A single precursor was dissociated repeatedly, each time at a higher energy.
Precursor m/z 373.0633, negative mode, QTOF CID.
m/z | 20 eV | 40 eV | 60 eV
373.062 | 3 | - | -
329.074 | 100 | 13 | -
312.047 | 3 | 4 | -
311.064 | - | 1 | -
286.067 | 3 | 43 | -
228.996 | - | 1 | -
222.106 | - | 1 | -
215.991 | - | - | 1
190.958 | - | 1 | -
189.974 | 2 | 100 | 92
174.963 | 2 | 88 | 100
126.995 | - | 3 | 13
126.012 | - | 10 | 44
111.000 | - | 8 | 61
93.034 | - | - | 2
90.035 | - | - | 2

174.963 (C6H4ClO2S-) becomes the base peak at high energy, while 329.074 (C14H18ClN2O3S-) holds that role at low energy.
Ion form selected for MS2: [M-H]-. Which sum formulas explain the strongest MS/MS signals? 329.074 C14H18ClN2O3S-, 286.067 C13H17ClNO2S-, 189.974 C6H5ClNO2S-, 174.963 C6H4ClO2S-, 126.995 C6H4ClO-, 111.000 C6H4Cl-. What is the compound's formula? C15H19ClN2O5S. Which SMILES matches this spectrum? NC(=O)CC1CCCN(S(=O)(=O)c2ccc(C(=O)O)c(Cl)c2)CC1.
